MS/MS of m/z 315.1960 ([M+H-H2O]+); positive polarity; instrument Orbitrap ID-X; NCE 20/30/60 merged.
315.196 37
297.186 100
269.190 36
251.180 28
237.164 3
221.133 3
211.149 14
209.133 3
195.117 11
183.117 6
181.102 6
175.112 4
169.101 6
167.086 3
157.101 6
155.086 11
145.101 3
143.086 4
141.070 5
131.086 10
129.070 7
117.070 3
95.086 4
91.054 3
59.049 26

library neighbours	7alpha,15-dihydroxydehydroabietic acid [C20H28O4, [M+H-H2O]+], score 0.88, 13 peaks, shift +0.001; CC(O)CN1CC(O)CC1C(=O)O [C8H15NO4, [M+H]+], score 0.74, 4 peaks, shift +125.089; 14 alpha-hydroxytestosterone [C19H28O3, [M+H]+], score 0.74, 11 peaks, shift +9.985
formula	C20H28O4
fragments	297.186 C20H25O2+; 269.190 C19H25O+; 251.180 C19H23+; 211.149 C16H19+; 195.117 C15H15+; 155.086 C12H11+; 131.086 C10H11+; 59.049 C3H7O+
